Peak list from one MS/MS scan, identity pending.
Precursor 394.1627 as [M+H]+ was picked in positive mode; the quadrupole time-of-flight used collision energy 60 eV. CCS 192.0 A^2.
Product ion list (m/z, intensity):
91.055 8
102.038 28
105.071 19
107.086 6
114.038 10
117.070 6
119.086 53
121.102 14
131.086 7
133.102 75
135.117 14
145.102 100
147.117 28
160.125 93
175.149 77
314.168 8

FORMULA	C19H27N3O2S2
SMILES	Cc1cc(C(C)(C)C)cc(C)c1CS(=O)(=O)c1nnc(N2CCCC2)s1
